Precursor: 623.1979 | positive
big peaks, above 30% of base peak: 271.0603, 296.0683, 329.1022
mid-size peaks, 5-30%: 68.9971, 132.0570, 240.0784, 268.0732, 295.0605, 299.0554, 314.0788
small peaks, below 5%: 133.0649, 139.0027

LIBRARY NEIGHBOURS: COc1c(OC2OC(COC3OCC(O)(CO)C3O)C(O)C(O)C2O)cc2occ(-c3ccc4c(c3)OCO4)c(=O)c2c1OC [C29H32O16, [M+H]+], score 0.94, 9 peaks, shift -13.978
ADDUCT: [M+H]+
CANDIDATE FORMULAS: C26H34F3N2O10P (+0.5 ppm), C29H34O15 (+1.4 ppm), C30H36ClFN2O7S (-1.5 ppm); 486 CHNOPSFCl formulas within 5 ppm
FORMULA: C29H34O15
FRAGMENTS: 329.1022 C18H17O6+; 296.0683 C17H12O5+; 295.0605 C17H11O5+; 268.0732 C16H12O4+; 68.9971 C3HO2+
RDBE: 13
CLASS: Phenylpropanoids and polyketides > Isoflavonoids > Isoflavonoid O-glycosides
SMILES: COc1ccc(-c2coc3c(OC)c(OC)cc(OC4OC(CO)C(O)C(O)C4OC4OCC(O)C(O)C4O)c3c2=O)cc1
INSTRUMENT: Orbitrap ID-X, MSn scans merged into one pseudo-MS2
COLLISION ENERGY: NCE 15/20/40/60 merged
